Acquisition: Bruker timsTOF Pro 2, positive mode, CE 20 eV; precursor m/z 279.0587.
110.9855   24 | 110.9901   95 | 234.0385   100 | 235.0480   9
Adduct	[M+H]+
Candidate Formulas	C13H11FN2O2S (-4.0 ppm), C8H14F3O5P (-6.0 ppm), C9H12F5O2P (+6.9 ppm); 47 CHNOPSFCl formulas within 10 ppm
Formula	C13H11FN2O2S
Precursor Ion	C13H12FN2O2S+
Fragments	235.0480 C12H10FNOS+; 234.0385 C12H9FNOS+; 110.9901 C5H3OS+
Groups	amide; benzene ring; thiophene; aryl fluoride
Smiles	NC(=O)C(NC(=O)c1ccsc1)c1ccc(F)cc1
